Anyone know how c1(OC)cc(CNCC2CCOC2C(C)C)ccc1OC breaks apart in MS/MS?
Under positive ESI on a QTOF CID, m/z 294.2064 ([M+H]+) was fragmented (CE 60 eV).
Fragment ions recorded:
peak_list <- data.frame(mass = c(77.039, 78.047, 79.055, 80.062, 89.039, 90.047, 91.054, 105.034, 106.042, 107.050, 118.043, 135.045, 151.076),
  intensity = c(18, 7, 17, 7, 9, 21, 16, 16, 20, 100, 6, 28, 42))
CCS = 174.2
